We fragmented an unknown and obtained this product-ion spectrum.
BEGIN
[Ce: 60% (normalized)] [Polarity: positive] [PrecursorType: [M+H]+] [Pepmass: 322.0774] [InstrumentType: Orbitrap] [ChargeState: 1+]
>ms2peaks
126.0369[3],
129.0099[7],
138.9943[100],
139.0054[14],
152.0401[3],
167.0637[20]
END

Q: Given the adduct [M+H]+, what is the neutral mass? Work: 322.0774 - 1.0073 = 321.0701 Da.
Accurate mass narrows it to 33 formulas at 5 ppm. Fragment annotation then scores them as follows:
C14H16N3O2PS +0.1 ppm, 100%
C15H16ClN3OS -0.4 ppm, 100%
C13H12FN5O2S +1.7 ppm, 100%
C10H13F2N5O3S -1.8 ppm, 100%
C8H13ClFN9S +4.4 ppm, 100%
Fragment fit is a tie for C15H16ClN3OS and C14H16N3O2PS. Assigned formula C15H16ClN3OS (-0.4 ppm, RDBE 9).
Identify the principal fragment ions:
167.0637 C8H11N2S+, loss of C7H6ClNO
138.9943 C7H4ClO+, loss of C8H13N3S
126.0369 C6H8NS+, loss of C9H9ClN2O
Assigned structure Cc1nnc(C2CCCN(C(=O)c3ccc(Cl)cc3)C2)s1; molecular formula C15H16ClN3OS.
